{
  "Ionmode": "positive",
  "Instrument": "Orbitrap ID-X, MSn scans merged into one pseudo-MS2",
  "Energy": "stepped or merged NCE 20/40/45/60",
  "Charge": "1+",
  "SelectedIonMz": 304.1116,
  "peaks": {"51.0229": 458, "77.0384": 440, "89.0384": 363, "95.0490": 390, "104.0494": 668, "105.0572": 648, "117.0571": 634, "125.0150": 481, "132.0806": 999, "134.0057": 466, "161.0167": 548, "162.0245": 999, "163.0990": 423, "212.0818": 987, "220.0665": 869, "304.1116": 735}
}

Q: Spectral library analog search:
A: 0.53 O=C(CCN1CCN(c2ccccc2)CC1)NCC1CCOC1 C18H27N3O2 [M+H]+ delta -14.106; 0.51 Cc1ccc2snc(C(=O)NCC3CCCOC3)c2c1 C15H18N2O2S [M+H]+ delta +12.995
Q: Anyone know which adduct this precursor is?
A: [M+H]+
Q: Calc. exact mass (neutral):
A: 303.1041
Q: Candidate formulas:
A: C15H17N3O2S (+0.6 ppm), C12H21ClF3NS (+2.6 ppm), C13H22NO3PS (-4.9 ppm); 22 CHNOPSFCl formulas within 5 ppm
Q: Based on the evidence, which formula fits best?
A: C15H17N3O2S
Q: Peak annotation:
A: 212.0818 C12H10N3O+; 132.0806 C9H10N+; 117.0571 C8H7N+; 105.0572 C7H7N+; 104.0494 C7H6N+
Q: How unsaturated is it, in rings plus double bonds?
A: 9
Q: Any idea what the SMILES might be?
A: CSc1nccc(Oc2ccc(N3CCOCC3)cc2)n1
